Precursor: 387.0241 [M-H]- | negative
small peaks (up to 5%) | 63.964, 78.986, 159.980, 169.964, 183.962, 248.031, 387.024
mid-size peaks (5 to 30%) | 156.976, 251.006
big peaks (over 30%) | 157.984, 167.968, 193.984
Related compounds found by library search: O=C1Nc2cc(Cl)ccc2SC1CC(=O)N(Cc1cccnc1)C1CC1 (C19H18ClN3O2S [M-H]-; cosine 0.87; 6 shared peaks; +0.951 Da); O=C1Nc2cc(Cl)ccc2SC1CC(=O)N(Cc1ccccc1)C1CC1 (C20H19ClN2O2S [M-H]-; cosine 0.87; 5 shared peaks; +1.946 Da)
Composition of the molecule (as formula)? C15H17ClN2O4S2
Product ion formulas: 251.006 C11H8ClN2OS-, 193.984 C9H5ClNS-, 167.968 C7H3ClNS-, 157.984 C6H5ClNS-, 156.976 C9HOS-
What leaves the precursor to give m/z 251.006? C4H8O3S
How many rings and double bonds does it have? 8
Connectivity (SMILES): CN(C(=O)CC1Sc2ccc(Cl)cc2NC1=O)C1CCS(=O)(=O)C1
MS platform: Bruker timsTOF Pro 2
Energy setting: 40 eV
Collision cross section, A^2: 179.4
